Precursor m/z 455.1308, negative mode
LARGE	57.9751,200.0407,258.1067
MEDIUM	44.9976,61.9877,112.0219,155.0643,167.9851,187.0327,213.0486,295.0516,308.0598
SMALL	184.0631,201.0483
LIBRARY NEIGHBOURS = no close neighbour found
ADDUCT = [M-H]-
NEUTRAL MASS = 456.1387
CANDIDATE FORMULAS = C23H25ClN4O2S (-1.3 ppm), C16H24F4N6OS2 (-1.8 ppm), C14H26Cl2N8O5 (-4.9 ppm), C21H30ClN2O3PS (-4.9 ppm); 161 CHNOPSFCl formulas within 5 ppm
FORMULA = C23H25ClN4O2S
FRAGMENTS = 258.1067 C14H16N3S-; 200.0407 C11H8N2S-; 57.9751 CNS-
GROUPS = amide; methoxy; tertiary amine; thioether; benzene ring; piperidine; aryl chloride
SMILES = COc1ccc(NC(=O)CSC2=NC3(CCN(C)CC3)N=C2c2ccccc2)cc1Cl
INSTRUMENT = Orbitrap ID-X
COLLISION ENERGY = 60% (normalized)
